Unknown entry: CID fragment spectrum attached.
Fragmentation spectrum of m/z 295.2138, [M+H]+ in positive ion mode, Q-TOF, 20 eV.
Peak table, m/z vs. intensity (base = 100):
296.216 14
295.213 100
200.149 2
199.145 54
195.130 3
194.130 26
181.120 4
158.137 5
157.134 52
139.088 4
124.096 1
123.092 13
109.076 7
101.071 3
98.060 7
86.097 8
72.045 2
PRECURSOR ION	C15H27N4O2+
FRAGMENTS	199.145 C10H19N2O2+, 194.130 C10H16N3O+, 157.134 C8H17N2O+
FORMULA	C15H26N4O2
SMILES	CCC(C)NC(=O)CN1CCOCC1c1c(C)n[nH]c1C
